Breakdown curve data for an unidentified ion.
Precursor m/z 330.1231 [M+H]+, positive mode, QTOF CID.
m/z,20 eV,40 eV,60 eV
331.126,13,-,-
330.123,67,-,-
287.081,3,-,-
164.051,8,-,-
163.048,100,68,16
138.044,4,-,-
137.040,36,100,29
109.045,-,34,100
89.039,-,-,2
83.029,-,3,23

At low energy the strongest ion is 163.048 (C6H6F3N2+), but at high energy 109.045 (C7H6F+) outgrows it.
Peak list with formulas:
163.048 C6H6F3N2+, 137.040 C8H6FO+, 109.045 C7H6F+
Formula:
C15H15F4N3O
Compound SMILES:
Cc1ccc(C(=O)N(C)Cc2nccn2CC(F)(F)F)cc1F
What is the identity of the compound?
3-fluoro-N,4-dimethyl-N-{[1-(2,2,2-trifluoroethyl)-1H-imidazol-2-yl]methyl}benzamide
